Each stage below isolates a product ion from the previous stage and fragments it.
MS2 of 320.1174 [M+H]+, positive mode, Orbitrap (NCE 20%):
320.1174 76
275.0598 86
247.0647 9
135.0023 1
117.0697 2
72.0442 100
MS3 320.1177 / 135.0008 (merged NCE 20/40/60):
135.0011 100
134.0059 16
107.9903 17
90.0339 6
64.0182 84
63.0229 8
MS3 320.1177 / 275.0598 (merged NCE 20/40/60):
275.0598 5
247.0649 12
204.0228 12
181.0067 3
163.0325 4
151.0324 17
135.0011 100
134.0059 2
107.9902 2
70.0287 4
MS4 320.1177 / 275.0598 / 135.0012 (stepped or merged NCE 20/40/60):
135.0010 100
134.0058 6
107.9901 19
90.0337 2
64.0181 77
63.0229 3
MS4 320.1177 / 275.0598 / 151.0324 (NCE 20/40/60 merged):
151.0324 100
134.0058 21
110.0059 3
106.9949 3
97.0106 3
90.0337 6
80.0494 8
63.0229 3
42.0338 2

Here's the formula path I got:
C14H18N5O2S+, minus C8H15N3O2 gives C6H3N2S+
C14H18N5O2S+, minus C2H7N gives C12H11N4O2S+, minus C6H8N2O2 gives C6H3N2S+
What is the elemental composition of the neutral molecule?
C14H17N5O2S
Translate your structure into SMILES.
c1csc2c(C(=O)N3CCN(C(=O)N(C)C)CC3)ncnc12
